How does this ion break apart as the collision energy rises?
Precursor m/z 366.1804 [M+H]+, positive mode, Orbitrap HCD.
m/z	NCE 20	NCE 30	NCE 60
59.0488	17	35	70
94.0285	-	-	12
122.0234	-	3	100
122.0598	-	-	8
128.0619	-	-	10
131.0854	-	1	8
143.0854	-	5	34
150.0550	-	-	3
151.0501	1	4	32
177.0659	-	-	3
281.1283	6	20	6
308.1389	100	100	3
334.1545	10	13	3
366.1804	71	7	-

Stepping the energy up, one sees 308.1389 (C18H18N3O2+) lose its lead to 122.0234 (C6H4NO2+).
Fragments	334.1545 C20H20N3O2+, 308.1389 C18H18N3O2+, 281.1283 C17H17N2O2+, 151.0501 C7H7N2O2+, 143.0854 C11H11+, 128.0619 C10H8+, 122.0234 C6H4NO2+, 94.0285 C5H4NO+
Formula	C21H23N3O3
Smiles	C(COc1cc(C(=O)N2CCC(C#N)(c3ccccc3)CC2)ccn1)OC
